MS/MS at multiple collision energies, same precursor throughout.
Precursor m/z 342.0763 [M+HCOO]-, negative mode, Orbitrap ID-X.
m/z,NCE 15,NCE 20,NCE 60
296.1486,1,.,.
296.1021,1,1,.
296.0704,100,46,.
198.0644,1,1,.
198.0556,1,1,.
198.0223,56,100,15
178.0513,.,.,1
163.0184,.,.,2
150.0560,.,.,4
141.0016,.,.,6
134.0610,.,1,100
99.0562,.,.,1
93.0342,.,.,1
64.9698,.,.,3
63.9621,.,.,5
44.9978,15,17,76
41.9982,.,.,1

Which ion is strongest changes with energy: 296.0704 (C12H14N3O4S-) at the low end, 134.0610 (C8H8NO-) at the high end.
FORMULA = C12H15N3O4S
SMILES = CNC(=O)c1cccc(S(=O)(=O)N2CCNC(=O)C2)c1
